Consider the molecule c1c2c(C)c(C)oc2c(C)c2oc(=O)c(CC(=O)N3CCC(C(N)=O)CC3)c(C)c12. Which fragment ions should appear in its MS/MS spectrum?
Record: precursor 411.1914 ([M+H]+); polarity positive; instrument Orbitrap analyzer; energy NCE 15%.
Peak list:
+++, >30%: [283.0967 [C17H15O4+]]
++, 5-30%: [411.1926 [C23H27N2O5+] 255.1016 [C16H15O3+] 129.1017 [C6H13N2O+]]
